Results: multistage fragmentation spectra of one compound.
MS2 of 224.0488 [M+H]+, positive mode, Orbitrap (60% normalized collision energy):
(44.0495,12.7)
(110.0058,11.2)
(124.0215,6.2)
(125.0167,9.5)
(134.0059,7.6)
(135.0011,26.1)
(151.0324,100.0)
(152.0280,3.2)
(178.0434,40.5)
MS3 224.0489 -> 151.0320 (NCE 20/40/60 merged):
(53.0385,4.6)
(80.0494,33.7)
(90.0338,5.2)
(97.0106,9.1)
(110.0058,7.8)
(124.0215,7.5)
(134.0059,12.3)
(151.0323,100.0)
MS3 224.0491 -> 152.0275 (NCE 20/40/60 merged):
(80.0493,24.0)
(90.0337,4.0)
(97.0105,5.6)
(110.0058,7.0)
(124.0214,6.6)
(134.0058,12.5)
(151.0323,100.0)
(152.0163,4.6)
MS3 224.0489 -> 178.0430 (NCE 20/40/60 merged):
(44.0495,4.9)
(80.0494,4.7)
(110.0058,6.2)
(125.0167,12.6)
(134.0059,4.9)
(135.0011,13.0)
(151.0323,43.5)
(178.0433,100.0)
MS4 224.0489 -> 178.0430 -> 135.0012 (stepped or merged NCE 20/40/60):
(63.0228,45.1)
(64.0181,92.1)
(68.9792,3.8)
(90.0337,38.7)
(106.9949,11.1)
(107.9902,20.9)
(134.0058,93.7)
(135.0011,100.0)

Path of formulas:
C9H10N3O2S+ -(C3H4O2)-> C6H6N3S+
C9H10N3O2S+ -(CH2O2)-> C8H8N3S+ -(C2H5N)-> C6H3N2S+
formula: C9H9N3O2S
smiles: c12ccsc1ncnc2NC(C)C(=O)O
